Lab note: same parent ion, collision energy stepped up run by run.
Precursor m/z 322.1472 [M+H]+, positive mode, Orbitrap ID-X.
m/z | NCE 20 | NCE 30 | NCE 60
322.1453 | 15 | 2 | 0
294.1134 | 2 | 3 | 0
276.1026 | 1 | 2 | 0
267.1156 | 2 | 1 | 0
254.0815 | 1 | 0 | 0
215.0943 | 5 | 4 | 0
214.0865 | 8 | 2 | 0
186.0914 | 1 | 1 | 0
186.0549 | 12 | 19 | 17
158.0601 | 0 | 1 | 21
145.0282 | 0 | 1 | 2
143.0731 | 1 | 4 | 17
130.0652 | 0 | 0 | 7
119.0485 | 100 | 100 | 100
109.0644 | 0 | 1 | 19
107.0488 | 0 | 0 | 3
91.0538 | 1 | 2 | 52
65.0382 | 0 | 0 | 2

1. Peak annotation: 158.0601 C10H8NO+, 143.0731 C10H9N+, 119.0485 C8H7O+, 91.0538 C7H7+
2. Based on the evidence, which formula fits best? C17H23NO3S
3. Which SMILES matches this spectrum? Cc1ccccc1C(=O)N1CC(S(=O)(=O)C2CCCCC2)C1
